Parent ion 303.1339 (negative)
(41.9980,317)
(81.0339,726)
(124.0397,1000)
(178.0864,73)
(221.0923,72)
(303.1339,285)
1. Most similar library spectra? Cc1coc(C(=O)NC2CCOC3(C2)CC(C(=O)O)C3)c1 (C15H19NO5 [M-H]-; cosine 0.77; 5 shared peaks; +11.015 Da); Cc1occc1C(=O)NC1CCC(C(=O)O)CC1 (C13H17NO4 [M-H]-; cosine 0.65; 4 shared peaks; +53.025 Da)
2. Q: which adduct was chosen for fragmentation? [M-H]-
3. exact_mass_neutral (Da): 304.1423
4. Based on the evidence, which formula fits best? C16H20N2O4
5. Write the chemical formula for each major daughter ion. 124.0397 C6H6NO2-; 81.0339 C5H5O-; 41.9980 CNO-
6. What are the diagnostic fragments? 41.9980 = cyanate
7. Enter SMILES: Cc1occc1C(=O)NCCCCNC(=O)c1ccoc1C
8. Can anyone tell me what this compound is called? 2-methyl-N-{4-[(2-methyl-3-furoyl)amino]butyl}-3-furamide
9. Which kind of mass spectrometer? Orbitrap ID-X
10. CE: NCE 30%
